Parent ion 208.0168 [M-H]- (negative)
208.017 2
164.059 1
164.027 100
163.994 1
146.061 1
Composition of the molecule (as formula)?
C10H8ClNO2
Report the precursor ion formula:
C10H7ClNO2-
Is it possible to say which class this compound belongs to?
Organoheterocyclic compounds / Indoles and derivatives
Predicted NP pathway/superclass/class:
Alkaloids > Tryptophan alkaloids
2D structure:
O=C(O)Cc1c[nH]c2cccc(Cl)c12
Q: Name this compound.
4-Chloroindole-3-acetic acid
Associated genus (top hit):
Vicia
Instrument:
Orbitrap ID-X
Energy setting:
20% (normalized)
